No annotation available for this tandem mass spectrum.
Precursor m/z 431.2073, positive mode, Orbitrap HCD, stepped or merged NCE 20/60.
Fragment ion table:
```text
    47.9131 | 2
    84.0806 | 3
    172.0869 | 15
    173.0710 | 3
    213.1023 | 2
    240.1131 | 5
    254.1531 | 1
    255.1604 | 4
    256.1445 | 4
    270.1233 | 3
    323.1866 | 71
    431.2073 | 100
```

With [M+H]+ as the ion type, we get M = 431.2073 - 1.0073 = 430.2000.
There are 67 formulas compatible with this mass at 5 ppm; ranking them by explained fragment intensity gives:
C20H27ClN8O +0.9 ppm, 98%
C25H26N4O3 -1.1 ppm, 98%
C19H27N8O2P +1.3 ppm, 98%
C18H23FN10O2 +2.5 ppm, 98%
C18H26N10OS -2.7 ppm, 98%
Equal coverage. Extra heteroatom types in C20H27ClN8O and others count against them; C25H26N4O3 stands (-1.1 ppm, RDBE 15).
Working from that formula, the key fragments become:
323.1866 C19H23N4O+, loss of C6H4O2
255.1604 C15H19N4+, loss of C10H8O3
240.1131 C14H14N3O+, loss of C11H13NO2
172.0869 C10H10N3+, loss of C15H17NO3
84.0806 C5H10N+, loss of C20H17N3O3; tetrahydropyridinium (piperidine type)
Fragments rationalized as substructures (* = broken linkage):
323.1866 *C(C)C(*)C(=O)Nc1ccc(-c2ccc(N3CCCCC3)nn2)cc1
255.1604 *Nc1ccc(-c2ccc(N3CCCCC3)nn2)cc1
172.0869 *Nc1ccc(-c2ccc(*)nn2)cc1
84.0806 *N1CCCCC1
ID: CC1Oc2ccccc2OC1C(=O)Nc1ccc(-c2ccc(N3CCCCC3)nn2)cc1  FORMULA: C25H26N4O3
The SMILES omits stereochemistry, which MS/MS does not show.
